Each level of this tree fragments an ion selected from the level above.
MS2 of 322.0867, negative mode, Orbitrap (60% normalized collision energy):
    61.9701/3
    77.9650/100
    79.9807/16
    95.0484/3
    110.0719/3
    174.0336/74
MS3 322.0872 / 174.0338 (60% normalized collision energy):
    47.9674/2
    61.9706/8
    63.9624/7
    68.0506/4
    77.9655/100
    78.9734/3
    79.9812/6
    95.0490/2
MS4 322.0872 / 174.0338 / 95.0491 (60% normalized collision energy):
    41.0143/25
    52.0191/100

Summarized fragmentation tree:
C14H16N3O4S-, minus C9H8O2 gives C5H8N3O2S-
1. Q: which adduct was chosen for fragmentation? [M-H]-
2. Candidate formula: C14H17N3O4S
3. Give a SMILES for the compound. Cc1cnn(C)c1S(=O)(=O)NCC(C(=O)O)c1ccccc1
